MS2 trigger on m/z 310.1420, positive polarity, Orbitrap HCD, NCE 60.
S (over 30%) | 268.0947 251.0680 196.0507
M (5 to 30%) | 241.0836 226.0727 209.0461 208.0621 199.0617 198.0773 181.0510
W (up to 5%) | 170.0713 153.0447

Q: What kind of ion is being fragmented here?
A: [M+H]+
Q: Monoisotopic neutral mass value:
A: 309.1338
Q: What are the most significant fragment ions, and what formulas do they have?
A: 268.0947 C12H10N7O+, 251.0680 C12H7N6O+
Q: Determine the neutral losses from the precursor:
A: C3H6 (propene) to 268.0947
Q: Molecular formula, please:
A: C15H15N7O
Q: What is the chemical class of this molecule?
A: Organoheterocyclic compounds > Benzoxazoles
Q: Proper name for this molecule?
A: Sapanisertib
Q: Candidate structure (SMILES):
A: CC(C)n1nc(-c2ccc3oc(N)nc3c2)c2c(N)ncnc21
